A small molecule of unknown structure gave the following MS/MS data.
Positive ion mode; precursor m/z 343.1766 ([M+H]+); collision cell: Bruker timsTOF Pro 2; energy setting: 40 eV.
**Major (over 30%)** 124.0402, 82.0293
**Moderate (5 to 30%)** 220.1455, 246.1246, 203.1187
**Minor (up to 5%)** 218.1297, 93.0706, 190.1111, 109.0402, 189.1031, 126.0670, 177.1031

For [M+H]+ the neutral molecule weighs 343.1766 - 1.0073 = 342.1693.
Exam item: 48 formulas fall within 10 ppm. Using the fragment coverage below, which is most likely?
C9H24FN8O3P +0.1 ppm, 99%
C18H22N4O3 +0.4 ppm, 100%
C13H23ClN8O +2.9 ppm, 100%
C11H19FN10O2 +4.9 ppm, 100%
Rather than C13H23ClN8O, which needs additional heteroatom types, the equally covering C18H22N4O3 is selected (+0.4 ppm, RDBE 10).
Can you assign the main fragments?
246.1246 C13H16N3O2+, loss of C5H7NO
220.1455 C12H18N3O+, loss of C6H5NO2
218.1297 C12H16N3O+, loss of C6H7NO2
203.1187 C12H15N2O+, loss of C6H8N2O2
190.1111 C11H14N2O+, loss of C7H9N2O2
124.0402 C6H6NO2+, loss of C12H17N3O
93.0706 C7H9+, loss of C11H14N4O3
82.0293 C4H4NO+, loss of C14H19N3O2
Spectrum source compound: C1CC2CN(C(=O)c3c(C)noc3C)CC2(c2nnc(C3CC3)o2)C1, C18H22N4O3.
